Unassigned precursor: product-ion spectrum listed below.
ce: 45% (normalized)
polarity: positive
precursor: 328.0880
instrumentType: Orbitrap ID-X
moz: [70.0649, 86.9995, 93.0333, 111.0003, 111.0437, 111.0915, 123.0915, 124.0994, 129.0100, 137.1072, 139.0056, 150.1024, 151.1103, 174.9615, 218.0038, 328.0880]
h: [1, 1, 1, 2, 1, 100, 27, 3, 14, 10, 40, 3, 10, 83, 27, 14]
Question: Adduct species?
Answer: [M+H]+
Question: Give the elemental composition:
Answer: C14H18ClN3O2S
Question: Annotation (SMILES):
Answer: Cc1nn(CCNS(=O)(=O)c2ccc(Cl)cc2)c(C)c1C
